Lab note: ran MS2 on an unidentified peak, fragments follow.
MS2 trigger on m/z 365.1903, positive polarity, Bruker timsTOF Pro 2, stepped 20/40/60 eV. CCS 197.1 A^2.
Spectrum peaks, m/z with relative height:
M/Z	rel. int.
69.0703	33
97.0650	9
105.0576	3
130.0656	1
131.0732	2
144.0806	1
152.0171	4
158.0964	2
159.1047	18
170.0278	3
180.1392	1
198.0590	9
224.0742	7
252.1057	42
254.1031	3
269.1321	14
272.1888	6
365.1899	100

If [M+H]+ is correct, the neutral compound is 365.1903 - 1.0073 = 364.1830 Da.
Of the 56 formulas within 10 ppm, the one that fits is C19H28N2O3S (+2.6 ppm, RDBE 7).
Candidate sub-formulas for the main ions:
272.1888 C17H24N2O+, loss of C2H5O2S
269.1321 C13H21N2O2S+, loss of C6H8O
252.1057 C13H18NO2S+, loss of C6H11NO
224.0742 C11H14NO2S+, loss of C8H15NO
198.0590 C9H12NO2S+, loss of C10H17NO
159.1047 C11H13N+, loss of C8H16NO3S
152.0171 C7H6NOS+, loss of C12H23NO2
97.0650 C6H9O+, loss of C13H20N2O2S
69.0703 C5H9+, loss of C14H20N2O3S
Proposed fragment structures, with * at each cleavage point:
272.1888 *c1ccc(N2CCC(NC(=O)C3CCCC3)CC2)cc1
269.1321 *NC1CCN(c2ccc(S(=O)(=O)CC)cc2)CC1
252.1057 *C1CCN(c2ccc(S(=O)(=O)CC)cc2)CC1
159.1047 *c1ccc(N2CCC(*)CC2)cc1
ID: CCS(=O)(=O)c1ccc(N2CCC(NC(=O)C3CCCC3)CC2)cc1  FORMULA: C19H28N2O3S
